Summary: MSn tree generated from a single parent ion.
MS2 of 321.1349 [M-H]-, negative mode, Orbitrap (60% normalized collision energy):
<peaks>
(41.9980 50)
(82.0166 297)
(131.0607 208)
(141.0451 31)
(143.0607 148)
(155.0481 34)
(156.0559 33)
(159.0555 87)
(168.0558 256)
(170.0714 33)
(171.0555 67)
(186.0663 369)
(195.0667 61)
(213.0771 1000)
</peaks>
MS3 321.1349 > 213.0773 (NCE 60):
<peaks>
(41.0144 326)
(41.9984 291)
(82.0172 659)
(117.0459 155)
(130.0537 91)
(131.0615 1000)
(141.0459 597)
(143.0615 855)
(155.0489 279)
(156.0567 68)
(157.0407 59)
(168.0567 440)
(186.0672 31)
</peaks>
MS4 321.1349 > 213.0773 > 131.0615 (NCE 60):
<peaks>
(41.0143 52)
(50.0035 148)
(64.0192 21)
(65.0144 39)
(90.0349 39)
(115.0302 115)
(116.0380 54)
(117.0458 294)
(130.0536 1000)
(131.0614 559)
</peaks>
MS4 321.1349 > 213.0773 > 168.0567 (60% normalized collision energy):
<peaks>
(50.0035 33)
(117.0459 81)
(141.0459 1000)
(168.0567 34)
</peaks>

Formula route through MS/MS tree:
C18H17N4O2- -(C7H8O)-> C11H9N4O- -(C3H2N2O)-> C8H7N2-
C18H17N4O2- -(C7H8O)-> C11H9N4O- -(CH3NO)-> C10H6N3-
FORMULA: C18H18N4O2
SMILES: CC(Cc1ccco1)N1CC(O)=C(c2nc3ccccc3[nH]2)C1=N
NAME: 4-(1H-benzimidazol-2-yl)-1-[1-(furan-2-yl)propan-2-yl]-5-imino-2,5-dihydro-1H-pyrrol-3-ol
